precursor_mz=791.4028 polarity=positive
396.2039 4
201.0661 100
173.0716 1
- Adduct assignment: [2M+H]+
- Monoisotopic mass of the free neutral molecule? 395.1957
- State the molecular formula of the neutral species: C21H25N5O3
- Annotate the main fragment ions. 396.2039 C21H26N5O3+, 201.0661 C11H9N2O2+
- Unsaturation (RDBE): 12
- Structure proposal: CC(C)c1nc(C2CCN(C(=O)c3ccc4c(c3)[nH]c(=O)n4C3CC3)CC2)no1
- Instrument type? Bruker timsTOF Pro 2
- CE: 60 eV
- CCS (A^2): 239.1
